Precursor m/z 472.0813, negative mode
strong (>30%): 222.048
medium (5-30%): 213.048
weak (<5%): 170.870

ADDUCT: [M+Cl]-
CANDIDATE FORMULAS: C15H27Cl2F2N3O3S (+0.2 ppm), C22H17F2N5OS (-0.7 ppm), C19H18F3N5O2S (-3.3 ppm); 124 CHNOPSFCl formulas within 5 ppm
FORMULA: C22H17F2N5OS
PRECURSOR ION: C22H17ClF2N5OS-
CLASS: Benzene and substituted derivatives / Phenylpropanes
SMILES: CC(c1nc(-c2ccc(C#N)cc2)cs1)C(O)(Cn1cncn1)c1cc(F)ccc1F
NAME: Isavuconazole
INSTRUMENT: Orbitrap ID-X
COLLISION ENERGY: NCE 20%
